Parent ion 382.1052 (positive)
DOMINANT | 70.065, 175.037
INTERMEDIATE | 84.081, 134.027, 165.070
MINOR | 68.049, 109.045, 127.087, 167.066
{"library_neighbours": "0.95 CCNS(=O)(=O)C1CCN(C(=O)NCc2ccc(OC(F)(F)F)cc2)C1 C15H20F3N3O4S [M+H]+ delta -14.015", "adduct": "[M+H]+", "neutral_mass": "381.0970", "candidate_formulas": "C14H18F3N3O4S (+2.4 ppm), C19H21ClFNO2S (+3.6 ppm), C11H22F3N3O4S2 (-6.5 ppm), C10H25Cl2N5O4S (-6.6 ppm), C14H15F4N3O5 (+8.2 ppm); 144 CHNOPSFCl formulas within 10 ppm", "formula": "C14H18F3N3O4S", "diagnostic_ions": "70.065 = pyrrolinium (proline/pyrrolidine immonium)", "name": "3-(methylsulfamoyl)-N-{[4-(trifluoromethoxy)phenyl]methyl}pyrrolidine-1-carboxamide", "smiles": "CNS(=O)(=O)C1CCN(C(=O)NCc2ccc(OC(F)(F)F)cc2)C1", "instrument": "Bruker timsTOF Pro 2", "collision_energy": "40 eV", "ccs": "183.1"}
